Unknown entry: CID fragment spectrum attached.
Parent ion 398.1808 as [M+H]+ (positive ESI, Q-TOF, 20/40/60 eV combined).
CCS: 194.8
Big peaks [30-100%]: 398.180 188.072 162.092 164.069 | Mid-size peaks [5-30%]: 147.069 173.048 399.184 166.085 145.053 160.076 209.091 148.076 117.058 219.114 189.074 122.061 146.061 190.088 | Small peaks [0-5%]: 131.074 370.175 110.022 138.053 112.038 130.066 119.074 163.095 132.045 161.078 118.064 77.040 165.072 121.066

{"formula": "C18H22F3N5O2", "smiles": "COc1ccc(-n2nnc(C(=O)NCC3CCN(CC(F)(F)F)C3)c2C)cc1"}
